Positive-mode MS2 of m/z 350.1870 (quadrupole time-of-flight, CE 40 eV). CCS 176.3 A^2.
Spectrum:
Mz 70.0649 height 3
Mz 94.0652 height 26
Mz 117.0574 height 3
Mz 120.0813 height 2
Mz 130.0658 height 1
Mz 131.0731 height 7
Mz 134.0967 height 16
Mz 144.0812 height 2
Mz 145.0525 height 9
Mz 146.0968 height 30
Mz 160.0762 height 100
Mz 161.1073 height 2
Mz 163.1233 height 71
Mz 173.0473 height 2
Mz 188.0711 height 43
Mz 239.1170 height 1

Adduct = [M+H]+
Neutral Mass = 349.1790
Precursor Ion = C21H24N3O2+
Fragments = 188.0711 C11H10NO2+, 163.1233 C10H15N2+, 160.0762 C10H10NO+
Diagnostic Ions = 70.0649 = pyrrolinium (proline/pyrrolidine immonium)
Formula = C21H23N3O2
Rdbe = 12
Groups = amide, methoxy, benzene ring, pyridine, indole, pyrrolidine
Smiles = n1c(C)cccc1C1CCCN1C(=O)Cc1c[nH]c2ccc(OC)cc12
